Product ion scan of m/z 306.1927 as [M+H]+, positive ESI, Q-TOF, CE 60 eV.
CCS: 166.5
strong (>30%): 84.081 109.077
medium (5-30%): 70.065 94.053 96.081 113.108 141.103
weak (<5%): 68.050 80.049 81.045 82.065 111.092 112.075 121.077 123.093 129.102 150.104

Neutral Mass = 305.1852
Precursor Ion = C15H24N5O2+
Fragments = 141.103 C7H13N2O+, 113.108 C6H13N2+, 109.077 C6H9N2+, 96.081 C6H10N+, 94.053 C5H6N2+, 84.081 C5H10N+, 82.065 C5H8N+, 70.065 C4H8N+
Formula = C15H23N5O2
Rdbe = 7
Groups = amide, lactam, tertiary amine, imidazole
Smiles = Cn1cnc2c1CCN(CC(=O)NC1CCCCNC1=O)C2
Name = 2-{1-methyl-1H,4H,5H,6H,7H-imidazo[4,5-c]pyridin-5-yl}-N-(2-oxoazepan-3-yl)acetamide
